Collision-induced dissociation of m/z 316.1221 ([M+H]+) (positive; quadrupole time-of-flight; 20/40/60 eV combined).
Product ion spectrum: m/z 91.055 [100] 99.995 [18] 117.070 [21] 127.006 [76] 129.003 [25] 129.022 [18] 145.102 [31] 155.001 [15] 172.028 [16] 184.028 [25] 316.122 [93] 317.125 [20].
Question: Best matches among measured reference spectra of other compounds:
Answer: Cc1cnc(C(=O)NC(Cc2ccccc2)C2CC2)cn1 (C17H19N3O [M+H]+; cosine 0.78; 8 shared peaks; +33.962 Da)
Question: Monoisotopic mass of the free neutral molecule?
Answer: 315.1138
Question: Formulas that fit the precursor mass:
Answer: C15H17N5OS (-1.8 ppm), C17H18ClN3O (+3.1 ppm), C13H22N3O2PS (-7.0 ppm); 41 CHNOPSFCl formulas within 10 ppm
Question: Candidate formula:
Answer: C17H18ClN3O
Question: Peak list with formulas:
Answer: 184.028 C7H7ClN3O+, 145.102 C11H13+, 127.006 C5H4ClN2+, 117.070 C9H9+, 91.055 C7H7+
Question: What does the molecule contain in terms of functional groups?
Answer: amide, benzene ring, piperidine, pyrimidine, aryl chloride
Question: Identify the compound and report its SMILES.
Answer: Cc1ncc(Cl)c(C(=O)N2CCCC(c3ccccc3)C2)n1
Question: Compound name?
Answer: 5-chloro-2-methyl-4-(3-phenylpiperidine-1-carbonyl)pyrimidine
